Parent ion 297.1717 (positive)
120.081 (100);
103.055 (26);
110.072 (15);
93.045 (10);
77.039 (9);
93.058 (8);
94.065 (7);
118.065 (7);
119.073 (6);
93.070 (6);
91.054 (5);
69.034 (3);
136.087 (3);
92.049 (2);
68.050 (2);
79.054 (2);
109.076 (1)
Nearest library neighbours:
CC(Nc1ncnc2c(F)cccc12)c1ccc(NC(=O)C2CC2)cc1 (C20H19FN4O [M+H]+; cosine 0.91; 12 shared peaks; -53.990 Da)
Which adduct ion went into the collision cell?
[M+H]+
Formula:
C17H20N4O
Do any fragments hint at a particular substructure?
91.054 = benzyl/tropylium, 77.039 = phenyl
Count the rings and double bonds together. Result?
10
Best-matching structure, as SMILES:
Cc1ccnc(NC(C)c2ccc(NC(=O)C3CC3)cc2)n1
Instrument:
Bruker timsTOF Pro 2
CE:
60 eV
CCS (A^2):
174.8
